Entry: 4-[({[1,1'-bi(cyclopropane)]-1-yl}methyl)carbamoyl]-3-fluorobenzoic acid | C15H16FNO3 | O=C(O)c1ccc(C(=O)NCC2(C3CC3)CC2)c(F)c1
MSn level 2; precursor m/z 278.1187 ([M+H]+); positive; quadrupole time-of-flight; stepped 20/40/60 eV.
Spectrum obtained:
strong (>30%): 167.0145 [C8H4FO3+]
medium (5-30%): 83.0298 95.0860 [C7H11+] 278.1192 [C15H17FNO3+] 139.0195 [C7H4FO2+]
weak (<5%): 184.0409 [C8H7FNO3+]
